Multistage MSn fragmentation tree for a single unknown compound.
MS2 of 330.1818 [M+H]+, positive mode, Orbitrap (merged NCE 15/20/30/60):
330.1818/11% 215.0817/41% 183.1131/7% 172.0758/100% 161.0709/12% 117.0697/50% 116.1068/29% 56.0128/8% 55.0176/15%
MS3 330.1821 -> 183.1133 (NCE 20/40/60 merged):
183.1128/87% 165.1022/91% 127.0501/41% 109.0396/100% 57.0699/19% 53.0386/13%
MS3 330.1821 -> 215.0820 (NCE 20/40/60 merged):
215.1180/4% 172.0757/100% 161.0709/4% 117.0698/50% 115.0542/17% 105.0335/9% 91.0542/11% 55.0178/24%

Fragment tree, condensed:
C18H24N3O3+ -(C9H9NO)-> C9H15N2O2+
C18H24N3O3+ -(C6H13NO)-> C12H11N2O2+
formula	C18H23N3O3
smiles	CC1CN(C(=O)NC(C)c2ncc(-c3ccccc3)o2)CC(C)O1
